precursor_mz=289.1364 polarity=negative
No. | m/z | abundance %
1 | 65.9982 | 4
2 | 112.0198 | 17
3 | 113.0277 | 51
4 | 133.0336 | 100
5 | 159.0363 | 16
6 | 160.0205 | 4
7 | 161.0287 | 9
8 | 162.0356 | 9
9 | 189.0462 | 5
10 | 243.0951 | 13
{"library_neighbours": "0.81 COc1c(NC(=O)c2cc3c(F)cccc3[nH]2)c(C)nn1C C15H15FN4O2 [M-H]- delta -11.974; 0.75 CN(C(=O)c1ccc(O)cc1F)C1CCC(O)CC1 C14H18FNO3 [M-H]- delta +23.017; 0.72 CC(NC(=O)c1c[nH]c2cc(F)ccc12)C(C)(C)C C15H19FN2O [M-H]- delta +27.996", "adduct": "[M-H]-", "formula": "C16H19FN2O2", "groups": "amide, methoxy, benzene ring, indole, pyrrolidine, aryl fluoride", "smiles": "COCC1(C)CCN(C(=O)c2c[nH]c3cccc(F)c23)C1", "instrument": "Bruker timsTOF Pro 2", "collision_energy": "60 eV", "ccs": "169.6"}
